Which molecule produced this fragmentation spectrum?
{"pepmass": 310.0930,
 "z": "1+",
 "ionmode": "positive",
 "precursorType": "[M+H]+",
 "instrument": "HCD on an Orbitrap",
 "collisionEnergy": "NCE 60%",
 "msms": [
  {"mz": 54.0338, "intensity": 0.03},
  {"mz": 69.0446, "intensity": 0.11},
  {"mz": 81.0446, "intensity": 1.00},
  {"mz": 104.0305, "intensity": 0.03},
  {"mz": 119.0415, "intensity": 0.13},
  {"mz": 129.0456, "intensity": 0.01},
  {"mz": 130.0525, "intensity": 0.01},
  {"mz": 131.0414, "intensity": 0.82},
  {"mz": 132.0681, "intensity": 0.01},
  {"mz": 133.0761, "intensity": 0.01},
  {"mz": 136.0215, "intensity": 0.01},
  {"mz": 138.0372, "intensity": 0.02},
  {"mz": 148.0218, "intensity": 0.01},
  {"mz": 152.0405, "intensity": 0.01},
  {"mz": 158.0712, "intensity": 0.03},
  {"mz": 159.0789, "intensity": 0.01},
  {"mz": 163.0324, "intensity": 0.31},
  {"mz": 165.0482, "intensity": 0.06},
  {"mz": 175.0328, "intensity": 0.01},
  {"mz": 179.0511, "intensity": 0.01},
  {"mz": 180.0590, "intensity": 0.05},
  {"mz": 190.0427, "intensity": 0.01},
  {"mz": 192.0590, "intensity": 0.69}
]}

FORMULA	C13H13F2N5S
SMILES	Cc1sc2ncnc(NCc3nccn3C(F)F)c2c1C
